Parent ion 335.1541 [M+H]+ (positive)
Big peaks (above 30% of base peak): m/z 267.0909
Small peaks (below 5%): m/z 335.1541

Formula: C16H22N4O2S
Smiles: CCCc1nc(SC2CCCC2)c2c(=O)n(C)c(=O)n(C)c2n1
Name: 5-(cyclopentylthio)-1,3-dimethyl-7-propylpyrimido[4,5-d]pyrimidine-2,4(1H,3H)-dione
Instrument: Orbitrap ID-X
Collision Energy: NCE 30%
